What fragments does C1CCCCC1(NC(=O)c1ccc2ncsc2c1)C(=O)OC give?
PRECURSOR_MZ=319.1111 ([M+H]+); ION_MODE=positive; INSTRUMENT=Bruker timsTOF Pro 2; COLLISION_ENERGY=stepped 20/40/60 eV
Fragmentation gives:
# STRONG (> 30 %)
134.006 [C7H4NS+],162.002 [C8H4NOS+],259.091 [C14H15N2OS+]
# MEDIUM (5–30 %)
287.085 [C15H15N2O2S+]
